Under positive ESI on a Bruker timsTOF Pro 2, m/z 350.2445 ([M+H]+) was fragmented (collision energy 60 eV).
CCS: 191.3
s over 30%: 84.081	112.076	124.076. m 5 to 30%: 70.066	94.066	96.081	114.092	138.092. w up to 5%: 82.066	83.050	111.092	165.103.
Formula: C19H31N3O3
Smiles: O=C(NCC1CC1)C1CCCN(C(=O)C2CN(C3CCOCC3)C2)C1
